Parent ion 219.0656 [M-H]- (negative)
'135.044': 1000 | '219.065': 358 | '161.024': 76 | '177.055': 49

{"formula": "C12H12O4", "class": "Benzenoids / Phenols", "np_class": "Shikimates and Phenylpropanoids > Diarylheptanoids", "smiles": "c1(O)cc(C=CC(O)=CC(C)=O)ccc1O", "name": "hispolon", "reported_from": "Inonotus hispidus, Phellinus merrillii, Phellinus linteus and others", "instrument": "Orbitrap ID-X", "collision_energy": "NCE 20"}
